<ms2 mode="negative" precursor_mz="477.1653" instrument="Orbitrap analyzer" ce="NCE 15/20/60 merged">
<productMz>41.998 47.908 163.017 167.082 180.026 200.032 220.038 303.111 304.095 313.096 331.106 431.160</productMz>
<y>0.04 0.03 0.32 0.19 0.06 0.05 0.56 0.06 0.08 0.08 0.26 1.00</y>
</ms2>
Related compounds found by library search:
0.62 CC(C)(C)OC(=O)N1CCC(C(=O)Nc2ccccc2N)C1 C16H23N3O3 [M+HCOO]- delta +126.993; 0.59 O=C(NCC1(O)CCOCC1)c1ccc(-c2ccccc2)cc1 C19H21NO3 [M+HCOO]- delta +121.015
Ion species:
[M+HCOO]-
Possible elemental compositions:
C20H24F4N2O4 (-0.3 ppm), C13H24F4N8O2S (-1.9 ppm), C19H29ClF4O4 (-4.5 ppm); 96 CHNOPSFCl formulas within 5 ppm
Provide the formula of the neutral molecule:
C20H24F4N2O4
Precursor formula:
C21H25F4N2O6-
Are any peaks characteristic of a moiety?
41.998 = cyanate
Which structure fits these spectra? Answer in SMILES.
CC(C)(C)OC(=O)N1CCC(C(=O)NCC(=O)c2ccc(F)c(C(F)(F)F)c2)CC1
